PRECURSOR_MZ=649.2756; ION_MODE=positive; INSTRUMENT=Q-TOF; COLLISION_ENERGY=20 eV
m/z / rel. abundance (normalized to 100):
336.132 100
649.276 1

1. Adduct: [2M+Na]+
2. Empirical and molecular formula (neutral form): C17H19N3O3
3. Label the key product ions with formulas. 336.132 C17H19N3NaO3+
